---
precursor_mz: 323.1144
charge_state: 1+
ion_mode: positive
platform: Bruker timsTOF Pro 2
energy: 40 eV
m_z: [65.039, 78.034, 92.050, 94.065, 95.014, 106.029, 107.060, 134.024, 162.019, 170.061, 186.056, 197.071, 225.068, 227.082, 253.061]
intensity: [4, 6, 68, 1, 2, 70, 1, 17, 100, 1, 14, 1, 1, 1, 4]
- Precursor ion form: [M+H]+
- Exact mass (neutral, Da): 322.1066
- Which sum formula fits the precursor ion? C17H15N4O3+
- Assign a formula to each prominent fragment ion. 253.061 C14H9N2O3+, 162.019 C8H4NO3+, 134.024 C7H4NO2+, 106.029 C6H4NO+, 92.050 C6H6N+, 78.034 C5H4N+
- Can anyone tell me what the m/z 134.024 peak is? C7H4NO2+
- what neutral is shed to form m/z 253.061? C3H6N2
- Give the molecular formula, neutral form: C17H14N4O3
- double_bond_equivalents: 13
- Groups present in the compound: amide; nitrile; pyridine; furan
- Can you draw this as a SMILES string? N#CCCN(Cc1cccnc1)C(=O)c1ncoc1-c1ccco1
